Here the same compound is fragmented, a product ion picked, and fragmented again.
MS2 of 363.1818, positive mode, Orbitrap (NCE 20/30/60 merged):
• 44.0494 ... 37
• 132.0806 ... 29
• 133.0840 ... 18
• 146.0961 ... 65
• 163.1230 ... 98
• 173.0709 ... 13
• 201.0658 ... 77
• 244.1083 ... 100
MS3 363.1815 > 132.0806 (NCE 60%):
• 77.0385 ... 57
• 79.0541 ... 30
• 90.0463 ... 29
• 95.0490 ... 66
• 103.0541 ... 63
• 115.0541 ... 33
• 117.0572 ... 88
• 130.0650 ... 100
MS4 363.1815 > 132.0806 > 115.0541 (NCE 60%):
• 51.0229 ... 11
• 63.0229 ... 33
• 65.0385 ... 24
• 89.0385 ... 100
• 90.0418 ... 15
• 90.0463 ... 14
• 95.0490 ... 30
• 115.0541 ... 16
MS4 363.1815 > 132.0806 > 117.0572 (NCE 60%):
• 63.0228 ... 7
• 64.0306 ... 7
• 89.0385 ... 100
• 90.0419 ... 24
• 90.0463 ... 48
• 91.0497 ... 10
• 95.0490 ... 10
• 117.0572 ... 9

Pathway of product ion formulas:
C21H23N4O2+ -(C12H13N3O2)-> C9H10N+ -(H3N)-> C9H7+
C21H23N4O2+ -(C12H13N3O2)-> C9H10N+ -(CH3)-> C8H7N+
adduct	[M+H]+
formula	C21H22N4O2
smiles	Cn1c(=O)ccc2ccc(NC(=O)NCCN3CCc4ccccc43)cc21
